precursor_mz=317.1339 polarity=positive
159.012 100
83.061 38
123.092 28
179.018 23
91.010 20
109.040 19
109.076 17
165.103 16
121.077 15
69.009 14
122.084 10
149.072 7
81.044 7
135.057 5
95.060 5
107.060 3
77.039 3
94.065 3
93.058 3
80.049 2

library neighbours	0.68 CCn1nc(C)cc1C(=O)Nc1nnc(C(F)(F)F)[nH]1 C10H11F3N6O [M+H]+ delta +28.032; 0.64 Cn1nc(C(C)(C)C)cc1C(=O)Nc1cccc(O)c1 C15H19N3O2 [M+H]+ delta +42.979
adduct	[M+H]+
formula	C12H15F3N6O
fragments	159.012 C4HF2N4O+, 123.092 C7H11N2+, 83.061 C4H7N2+
smiles	Cn1nc(C(C)(C)C)cc1C(=O)Nc1nnc(C(F)(F)F)[nH]1
instrument	Bruker timsTOF Pro 2
collision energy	60 eV
ccs	174.9
